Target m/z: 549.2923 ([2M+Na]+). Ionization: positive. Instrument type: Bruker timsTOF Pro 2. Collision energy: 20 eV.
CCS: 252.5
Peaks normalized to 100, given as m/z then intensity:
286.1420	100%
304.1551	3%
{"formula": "C15H21NO3", "fragments": "286.1420 C15H21NNaO3+"}
